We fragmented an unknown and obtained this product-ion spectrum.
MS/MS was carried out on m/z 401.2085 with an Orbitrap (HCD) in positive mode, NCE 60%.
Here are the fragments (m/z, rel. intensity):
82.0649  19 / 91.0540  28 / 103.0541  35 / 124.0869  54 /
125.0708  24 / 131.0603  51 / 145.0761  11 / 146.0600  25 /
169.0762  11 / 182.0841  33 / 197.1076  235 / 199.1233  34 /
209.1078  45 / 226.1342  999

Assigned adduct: [M+H]+. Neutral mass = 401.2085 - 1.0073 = 400.2012 Da.
Considering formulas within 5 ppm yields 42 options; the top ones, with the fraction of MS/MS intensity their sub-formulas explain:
C23H24N6O +0.2 ppm, 100%
C20H25FN6O2 -2.7 ppm, 100%
C18H24F4N6 +3.4 ppm, 94%
C21H29N4O2P -4.0 ppm, 100%
C22H29ClN4O -4.4 ppm, 100%
Rather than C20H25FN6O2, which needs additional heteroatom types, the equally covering C23H24N6O is selected (+0.2 ppm, RDBE 15).
Assigned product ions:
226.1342 C14H16N3+, loss of C9H9N3O
209.1078 C14H13N2+, loss of C9H12N4O
197.1076 C13H13N2+, loss of C10H12N4O
131.0603 C8H7N2+, loss of C15H18N4O
124.0869 C6H10N3+, loss of C17H15N3O
Possible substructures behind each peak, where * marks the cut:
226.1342 *C(Cc1ccccc1)Nc1nc(C)cc(C)n1
131.0603 *Cc1nc2ccccc2[nH]1
124.0869 *Nc1nc(C)cc(C)n1
Correct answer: Cc1cc(C)nc(NC(Cc2ccccc2)C(=O)NCc2nc3ccccc3[nH]2)n1 with formula C23H24N6O
